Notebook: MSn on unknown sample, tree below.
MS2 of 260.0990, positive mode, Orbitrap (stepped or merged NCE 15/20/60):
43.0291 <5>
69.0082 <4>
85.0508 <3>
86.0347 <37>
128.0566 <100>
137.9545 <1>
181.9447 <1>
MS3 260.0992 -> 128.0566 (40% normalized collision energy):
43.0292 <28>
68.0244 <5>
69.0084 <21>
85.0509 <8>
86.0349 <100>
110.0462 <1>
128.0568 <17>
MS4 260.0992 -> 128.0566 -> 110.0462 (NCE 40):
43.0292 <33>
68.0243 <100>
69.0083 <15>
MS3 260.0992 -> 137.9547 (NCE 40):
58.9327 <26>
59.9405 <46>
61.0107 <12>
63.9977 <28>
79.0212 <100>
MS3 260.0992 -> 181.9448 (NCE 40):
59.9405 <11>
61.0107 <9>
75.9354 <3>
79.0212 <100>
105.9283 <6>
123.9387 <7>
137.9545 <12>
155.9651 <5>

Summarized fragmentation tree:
C8H14N5O5+ -(C5H8O4)-> C3H6N5O+ -(H2O)-> C3H4N5+
1. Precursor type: [M+H]+
2. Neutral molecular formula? C8H13N5O5
3. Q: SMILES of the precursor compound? Nc1nc(N)n(C2OC(CO)C(O)C2O)c(=O)n1
4. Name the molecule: 6-Amino-5-azacytidine
